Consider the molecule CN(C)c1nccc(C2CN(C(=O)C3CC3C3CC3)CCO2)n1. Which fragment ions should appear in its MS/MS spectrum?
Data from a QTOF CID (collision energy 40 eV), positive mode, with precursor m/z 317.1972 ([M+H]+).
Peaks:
[209.140[47] C10H17N4O+ / 166.098[95] C8H12N3O+ / 154.098[12] C7H12N3O+ / 152.108[35] C9H14NO+ / 138.103[45] C7H12N3+ / 136.085[10] / 124.087[16] C6H10N3+ / 111.068[21] / 109.065[11] C7H9O+ / 98.061[10] C5H8NO+ / 81.070[100] C6H9+ / 79.054[59] C6H7+]
CCS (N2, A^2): 181.8
